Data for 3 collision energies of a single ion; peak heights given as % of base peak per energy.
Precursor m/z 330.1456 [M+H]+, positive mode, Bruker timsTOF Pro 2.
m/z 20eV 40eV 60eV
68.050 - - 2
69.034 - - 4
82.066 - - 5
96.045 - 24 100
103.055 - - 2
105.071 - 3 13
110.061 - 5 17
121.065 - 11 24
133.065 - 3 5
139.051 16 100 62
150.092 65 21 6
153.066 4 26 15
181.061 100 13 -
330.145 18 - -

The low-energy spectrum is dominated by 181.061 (C8H9N2O3+), the high-energy spectrum by 96.045 (C5H6NO+).
{"formula": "C17H19N3O4", "smiles": "Cc1[nH]c(=O)[nH]c(=O)c1CCC(=O)N1CCc2ccc(O)cc2C1"}
